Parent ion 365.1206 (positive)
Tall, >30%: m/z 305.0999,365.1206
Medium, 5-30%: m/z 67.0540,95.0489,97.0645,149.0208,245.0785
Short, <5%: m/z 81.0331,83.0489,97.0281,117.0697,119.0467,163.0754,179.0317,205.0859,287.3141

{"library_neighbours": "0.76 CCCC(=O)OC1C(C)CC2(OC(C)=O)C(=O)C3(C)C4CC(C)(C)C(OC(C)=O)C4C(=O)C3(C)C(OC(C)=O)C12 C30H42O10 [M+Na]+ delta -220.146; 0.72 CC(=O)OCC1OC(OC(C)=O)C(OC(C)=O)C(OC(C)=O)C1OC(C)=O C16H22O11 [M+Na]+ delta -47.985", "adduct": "[M+Na]+", "neutral_mass": "342.1315", "formula": "C16H22O8", "fragments": "305.0999 C14H18NaO6+, 245.0785 C12H14NaO4+, 205.0859 C12H13O3+, 179.0317 C7H8NaO4+, 149.0208 C6H6NaO3+, 97.0645 C6H9O+, 95.0489 C6H7O+, 67.0540 C5H7+", "class": "Tricarboxylic acids and derivatives", "smiles": "CC(=O)OC(C)C(C=CC(O)C(O)C1CC=CC(=O)O1)OC(C)=O", "name": "6-(1,2-Dihydroxy-5,6-diacetoxy-3-heptenyl)-5,6-dihydro-2H-pyran-2-one", "instrument": "Orbitrap ID-X", "collision_energy": "merged NCE 20/30/60"}
